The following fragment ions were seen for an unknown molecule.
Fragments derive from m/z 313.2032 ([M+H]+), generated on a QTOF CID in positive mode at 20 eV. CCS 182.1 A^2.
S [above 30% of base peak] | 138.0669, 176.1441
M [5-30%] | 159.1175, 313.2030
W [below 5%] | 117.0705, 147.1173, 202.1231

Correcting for [M+H]+, the parent compound comes out at 313.2032 - 1.0073 = 312.1959 Da.
10 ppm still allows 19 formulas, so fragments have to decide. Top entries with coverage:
C15H25FN4O2 -0.7 ppm, 98%
C10H26ClFN8 +2.0 ppm, 99%
C18H24N4O +2.9 ppm, 100%
With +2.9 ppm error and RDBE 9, C18H24N4O fits the fragments better than the alternatives.
Explaining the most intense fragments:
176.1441 C12H18N+, loss of C6H7N3O
159.1175 C12H15+, loss of C6H10N4O
138.0669 C6H8N3O+, loss of C12H17N
Proposed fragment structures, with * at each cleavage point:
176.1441 *N1CCC(c2ccccc2)C1(C)C
159.1175 *CCC(c1ccccc1)C(*)(C)C
138.0669 *C(=O)Nc1cc(C)nn1C
This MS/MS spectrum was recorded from Cc1cc(NC(=O)N2CCC(c3ccccc3)C2(C)C)n(C)n1, which has the formula C18H24N4O.
